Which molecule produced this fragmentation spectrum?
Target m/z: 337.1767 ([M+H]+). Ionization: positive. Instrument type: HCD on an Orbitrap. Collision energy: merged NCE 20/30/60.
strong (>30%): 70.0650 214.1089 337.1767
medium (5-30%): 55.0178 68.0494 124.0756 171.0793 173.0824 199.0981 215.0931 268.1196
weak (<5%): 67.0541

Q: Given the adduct [M+H]+, what is the neutral mass? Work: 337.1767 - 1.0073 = 336.1694 Da.
Exam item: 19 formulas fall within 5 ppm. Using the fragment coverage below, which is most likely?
C10H24N8O3S +0.6 ppm, 93%
C14H25FN2O6 -0.7 ppm, 93%
C18H20N6O -1.3 ppm, 100%
C15H29FN2OS2 -3.3 ppm, 90%
C15H21FN6O2 -4.7 ppm, 97%
Note: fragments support C18H20N6O best. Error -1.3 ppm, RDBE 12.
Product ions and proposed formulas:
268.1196 C14H14N5O+, loss of C4H7N
215.0931 C11H11N4O+, loss of C7H10N2
214.1089 C11H12N5+, loss of C7H9NO
199.0981 C11H11N4+, loss of C7H10N2O
70.0650 C4H8N+, loss of C14H13N5O; pyrrolinium (proline/pyrrolidine immonium)
68.0494 C4H6N+, loss of C14H15N5O
67.0541 C5H7+, loss of C13H14N6O
Substructures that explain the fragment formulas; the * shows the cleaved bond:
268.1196 *CC(*)c1nc(-c2ccc(-n3nc(C)cc3C)nc2)no1
70.0650 *C1(*)CCNC1
68.0494 *C1(*)CCNC1
The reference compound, Cc1cc(C)n(-c2ccc(-c3noc(C4CC45CCNC5)n3)cn2)n1, has the formula C18H20N6O.
